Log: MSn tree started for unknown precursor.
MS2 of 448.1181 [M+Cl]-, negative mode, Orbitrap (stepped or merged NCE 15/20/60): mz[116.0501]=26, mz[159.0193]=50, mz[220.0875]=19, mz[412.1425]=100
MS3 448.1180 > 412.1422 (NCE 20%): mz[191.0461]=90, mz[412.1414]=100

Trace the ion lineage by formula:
C23H19ClN5O3- -(ClH)-> C23H18N5O3-
1. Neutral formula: C23H19N5O3
2. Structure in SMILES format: COC(=O)Nc1ccc(NC(=O)c2cn(-c3ccccc3)nc2-c2cccnc2)cc1
